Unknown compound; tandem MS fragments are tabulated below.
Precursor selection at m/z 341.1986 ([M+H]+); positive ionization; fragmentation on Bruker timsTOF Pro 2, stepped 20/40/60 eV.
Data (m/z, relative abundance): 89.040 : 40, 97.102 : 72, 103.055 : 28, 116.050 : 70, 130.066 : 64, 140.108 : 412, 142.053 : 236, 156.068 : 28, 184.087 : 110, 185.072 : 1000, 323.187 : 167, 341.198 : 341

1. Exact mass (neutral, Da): 340.1899
2. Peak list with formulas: 185.072 C11H9N2O+, 142.053 C9H6N2+, 140.108 C8H14NO+
3. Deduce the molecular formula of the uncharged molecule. C19H24N4O2
4. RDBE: 10
5. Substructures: amide, lactam, benzene ring, pyrazole
6. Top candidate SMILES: CCC1(CC)CNC(=O)C1NC(=O)c1cc(C)n(-c2ccccc2)n1
